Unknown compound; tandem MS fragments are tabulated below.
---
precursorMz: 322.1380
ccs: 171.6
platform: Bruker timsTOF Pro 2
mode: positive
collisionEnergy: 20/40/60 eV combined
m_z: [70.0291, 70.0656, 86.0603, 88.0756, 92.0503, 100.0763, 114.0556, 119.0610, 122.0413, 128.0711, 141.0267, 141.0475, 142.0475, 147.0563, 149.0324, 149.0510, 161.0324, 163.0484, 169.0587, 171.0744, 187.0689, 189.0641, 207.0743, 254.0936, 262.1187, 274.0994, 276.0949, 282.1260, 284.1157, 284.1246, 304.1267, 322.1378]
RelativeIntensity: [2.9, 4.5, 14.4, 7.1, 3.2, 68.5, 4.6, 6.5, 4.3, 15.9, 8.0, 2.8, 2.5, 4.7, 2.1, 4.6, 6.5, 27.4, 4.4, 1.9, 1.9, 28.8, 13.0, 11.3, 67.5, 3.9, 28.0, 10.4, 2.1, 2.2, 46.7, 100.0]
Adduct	[M+H]+
Neutral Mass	321.1300
Precursor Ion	C13H19F3N3O3+
Fragments	304.1267 C13H17F3N3O2+, 262.1187 C13H16N3O3+, 100.0763 C5H10NO+
Neutral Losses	H2O (water) to 304.1267
Diagnostic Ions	100.0763 = methylene-morpholinium
Formula	C13H18F3N3O3
Rdbe	5
Groups	amide; alcohol; morpholine; pyrazole; trifluoromethyl
Smiles	O=C(Cn1cc(CCCO)c(C(F)(F)F)n1)N1CCOCC1
